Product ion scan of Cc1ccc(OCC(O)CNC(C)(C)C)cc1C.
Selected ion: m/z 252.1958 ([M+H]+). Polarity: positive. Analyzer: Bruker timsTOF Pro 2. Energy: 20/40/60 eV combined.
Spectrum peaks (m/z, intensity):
**high (>30%)** 161.0968 / 196.1340
**mid (5-30%)** 74.0603 / 77.0385 / 105.0702 / 133.1019 / 135.0810 / 252.1967
